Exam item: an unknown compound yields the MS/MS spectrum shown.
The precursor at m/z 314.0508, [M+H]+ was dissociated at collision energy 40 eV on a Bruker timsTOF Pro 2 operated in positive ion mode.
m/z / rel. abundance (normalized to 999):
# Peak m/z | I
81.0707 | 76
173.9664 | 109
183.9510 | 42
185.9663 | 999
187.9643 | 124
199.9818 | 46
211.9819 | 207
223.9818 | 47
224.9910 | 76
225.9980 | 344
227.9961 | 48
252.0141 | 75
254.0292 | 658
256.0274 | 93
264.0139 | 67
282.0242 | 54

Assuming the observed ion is [M+H]+, M is 314.0508 - 1.0073 = 313.0435 Da.
Elemental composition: C12H16BrN3O2, +3.0 ppm, RDBE 6.
Identify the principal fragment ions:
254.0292 C10H13BrN3+, loss of C2H4O2
225.9980 C8H9BrN3+, loss of C4H8O2
211.9819 C7H7BrN3+, loss of C5H10O2
185.9663 C5H5BrN3+, loss of C7H12O2
173.9664 C4H5BrN3+, loss of C8H12O2
Annotation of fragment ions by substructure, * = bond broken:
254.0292 *C1CCN(c2ncc(Br)cn2)CC1C
225.9980 *CN(CC(*)C)c1ncc(Br)cn1
173.9664 *N(*)c1ncc(Br)cn1
Confirmed: COC(=O)C1CCN(c2ncc(Br)cn2)CC1C (C12H16BrN3O2).
